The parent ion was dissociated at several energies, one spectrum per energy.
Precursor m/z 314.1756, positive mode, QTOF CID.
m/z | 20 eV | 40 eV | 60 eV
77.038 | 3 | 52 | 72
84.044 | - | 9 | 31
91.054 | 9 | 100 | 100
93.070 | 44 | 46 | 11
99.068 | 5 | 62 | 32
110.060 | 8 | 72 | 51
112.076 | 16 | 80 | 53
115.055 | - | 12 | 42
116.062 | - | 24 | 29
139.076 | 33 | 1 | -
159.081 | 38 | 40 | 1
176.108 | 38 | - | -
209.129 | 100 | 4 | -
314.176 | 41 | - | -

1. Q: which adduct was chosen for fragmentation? [M+H]+
2. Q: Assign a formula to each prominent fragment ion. 176.108 C11H14NO+; 159.081 C11H11O+; 139.076 C8H11O2+; 116.062 C9H8+; 115.055 C9H7+; 112.076 C6H10NO+; 110.060 C6H8NO+; 99.068 C5H9NO+
3. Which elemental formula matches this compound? C19H23NO3
4. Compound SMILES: C#CCOc1ccc(CCNC(=O)C2CC23CCOCC3)cc1
